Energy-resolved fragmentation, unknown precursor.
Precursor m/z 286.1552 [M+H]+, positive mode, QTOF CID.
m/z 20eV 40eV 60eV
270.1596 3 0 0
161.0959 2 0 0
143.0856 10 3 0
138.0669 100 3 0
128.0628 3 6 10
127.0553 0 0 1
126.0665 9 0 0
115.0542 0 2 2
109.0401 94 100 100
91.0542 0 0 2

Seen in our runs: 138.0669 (C6H8N3O+) tops the low-energy scan, 109.0401 (C5H5N2O+) tops the high-energy scan.
{"formula": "C16H19N3O2", "name": "3-methyl-N-{[(2S,3R)-2-phenyloxolan-3-yl]methyl}-1H-pyrazole-5-carboxamide", "smiles": "Cc1cc(C(=O)NCC2CCOC2c2ccccc2)[nH]n1"}
